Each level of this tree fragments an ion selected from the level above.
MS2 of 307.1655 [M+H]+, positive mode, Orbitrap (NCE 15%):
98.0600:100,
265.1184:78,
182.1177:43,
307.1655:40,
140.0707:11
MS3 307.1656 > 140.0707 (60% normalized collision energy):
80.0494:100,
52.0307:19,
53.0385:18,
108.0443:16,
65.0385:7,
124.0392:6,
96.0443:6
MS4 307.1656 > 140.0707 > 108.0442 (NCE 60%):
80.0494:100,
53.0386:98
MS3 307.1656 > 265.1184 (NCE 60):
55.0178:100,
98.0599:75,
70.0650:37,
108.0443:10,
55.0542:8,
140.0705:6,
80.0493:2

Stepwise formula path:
C16H23N2O4+ -(C9H13NO2)-> C7H10NO2+ -(CH4O)-> C6H6NO+
C16H23N2O4+ -(C3H6)-> C13H17N2O4+
Formula: C16H22N2O4
Best-matching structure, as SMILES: COc1cc(NC(=O)C2CCCC(=O)N2)ccc1OC(C)C
